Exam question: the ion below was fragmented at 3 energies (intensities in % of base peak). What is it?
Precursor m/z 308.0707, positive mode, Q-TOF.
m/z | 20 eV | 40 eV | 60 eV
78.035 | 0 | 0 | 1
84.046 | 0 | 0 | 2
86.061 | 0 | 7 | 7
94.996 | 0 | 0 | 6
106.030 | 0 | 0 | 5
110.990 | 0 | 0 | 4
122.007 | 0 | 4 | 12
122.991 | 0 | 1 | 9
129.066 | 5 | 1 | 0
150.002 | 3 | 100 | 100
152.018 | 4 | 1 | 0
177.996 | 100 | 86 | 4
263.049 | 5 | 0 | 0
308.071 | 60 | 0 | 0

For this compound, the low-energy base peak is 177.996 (C8H4NO2S+) and the high-energy base peak is 150.002 (C7H4NOS+).
Note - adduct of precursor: [M+H]+. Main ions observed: 177.996 C8H4NO2S+, 150.002 C7H4NOS+, 122.007 C6H4NS+. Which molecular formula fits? C13H13N3O4S. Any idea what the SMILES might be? NC(=O)C1CN(C(=O)c2cnc(-c3ccco3)s2)CCO1.
